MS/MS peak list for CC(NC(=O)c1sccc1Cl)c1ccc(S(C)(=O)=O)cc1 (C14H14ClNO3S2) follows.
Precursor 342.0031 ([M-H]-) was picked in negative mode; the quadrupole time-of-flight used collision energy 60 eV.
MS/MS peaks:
ABUNDANT, over 30%: 116.957
LESS ABUNDANT, 5 to 30%: 78.986 / 118.030 / 139.992 / 139.995 / 155.016
LOW ABUNDANCE, up to 5%: 95.028
CCS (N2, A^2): 180.3
